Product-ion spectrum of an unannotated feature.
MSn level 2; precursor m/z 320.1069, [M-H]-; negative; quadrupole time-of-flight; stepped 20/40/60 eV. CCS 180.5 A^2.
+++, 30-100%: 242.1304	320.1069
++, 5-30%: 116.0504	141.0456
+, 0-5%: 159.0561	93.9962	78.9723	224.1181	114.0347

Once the [M-H]- adduct is accounted for, M = 320.1069 + 1.0073 = 321.1142 Da.
Accurate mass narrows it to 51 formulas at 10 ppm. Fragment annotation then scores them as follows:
C13H21FNO5P +0.1 ppm, 99%
C15H19N3O3S -1.7 ppm, 100%
C7H21ClFN7O2S -2.6 ppm, 100%
C16H20NO4P +3.7 ppm, 100%
Same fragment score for C15H19N3O3S and C16H20NO4P; reported formula C15H19N3O3S (error -1.7 ppm, RDBE 8).
Fragment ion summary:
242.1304 C14H16N3O-, loss of CH2O2S
159.0561 C9H7N2O-, loss of C6H11NO2S
141.0456 C9H5N2-, loss of C6H13NO3S
116.0504 C8H6N-, loss of C7H12N2O3S
93.9962 CH4NO2S-, loss of C14H14N2O
This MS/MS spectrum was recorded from CS(=O)(=O)N1CCCC1CNC(=O)c1cccc2cc[nH]c12, which has the formula C15H19N3O3S.
